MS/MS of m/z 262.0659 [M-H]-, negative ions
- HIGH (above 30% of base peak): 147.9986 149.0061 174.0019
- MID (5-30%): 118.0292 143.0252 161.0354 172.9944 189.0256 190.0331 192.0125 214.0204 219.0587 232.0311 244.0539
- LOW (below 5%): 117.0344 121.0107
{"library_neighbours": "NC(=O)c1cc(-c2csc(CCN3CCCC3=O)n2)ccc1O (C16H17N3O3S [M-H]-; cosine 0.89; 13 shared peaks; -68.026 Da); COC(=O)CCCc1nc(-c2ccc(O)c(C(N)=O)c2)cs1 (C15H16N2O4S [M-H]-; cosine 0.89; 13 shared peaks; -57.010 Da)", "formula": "C12H13N3O2S", "fragments": "214.0204 C11H6N2OS-, 189.0256 C10H7NOS-, 174.0019 C9H4NOS-, 172.9944 C9H3NOS-, 118.0292 C7H4NO-", "smiles": "NCCc1nc(-c2ccc(O)c(C(N)=O)c2)cs1", "instrument": "Bruker timsTOF Pro 2", "collision_energy": "40 eV", "ccs": "164.2"}
